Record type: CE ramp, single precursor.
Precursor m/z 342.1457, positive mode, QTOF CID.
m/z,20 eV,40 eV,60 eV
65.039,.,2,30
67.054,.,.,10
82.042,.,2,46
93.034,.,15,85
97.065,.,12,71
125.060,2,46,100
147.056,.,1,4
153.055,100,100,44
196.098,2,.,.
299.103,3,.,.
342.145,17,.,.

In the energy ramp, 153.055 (C8H9O3+) starts as the base peak and 125.060 (C7H9O2+) ends as it.
1. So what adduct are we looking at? [M+H]+
2. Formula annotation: C18H19N3O4
3. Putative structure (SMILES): COC(=O)c1oc(CN(C)Cc2nc3ccccc3c(=O)[nH]2)cc1C
